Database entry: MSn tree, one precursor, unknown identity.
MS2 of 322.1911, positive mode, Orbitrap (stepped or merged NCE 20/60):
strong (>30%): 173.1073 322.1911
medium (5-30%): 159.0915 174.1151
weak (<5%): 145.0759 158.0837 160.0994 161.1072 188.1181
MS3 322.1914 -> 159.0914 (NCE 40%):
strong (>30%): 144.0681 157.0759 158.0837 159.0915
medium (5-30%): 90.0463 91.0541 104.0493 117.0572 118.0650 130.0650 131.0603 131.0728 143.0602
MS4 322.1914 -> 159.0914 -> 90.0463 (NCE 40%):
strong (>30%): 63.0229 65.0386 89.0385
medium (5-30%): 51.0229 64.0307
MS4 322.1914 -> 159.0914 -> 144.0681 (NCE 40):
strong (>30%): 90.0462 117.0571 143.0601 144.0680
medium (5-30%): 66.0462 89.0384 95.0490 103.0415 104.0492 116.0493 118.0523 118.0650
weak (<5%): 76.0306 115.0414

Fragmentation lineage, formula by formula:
C20H24N3O+ -(C10H13NO)-> C10H11N2+ -(C3H5N2)-> C7H6+
C20H24N3O+ -(C10H13NO)-> C10H11N2+ -(CH3)-> C9H8N2+
What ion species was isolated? [M+H]+. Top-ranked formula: C20H23N3O. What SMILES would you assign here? CCc1nc2cc(CNC(=O)Cc3ccccc3C)ccc2n1C. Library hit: N-[(2-ETHYL-1-METHYL-1H-1,3-BENZODIAZOL-5-YL)METHYL]-2-(2-METHYLPHENYL)ACETAMIDE.
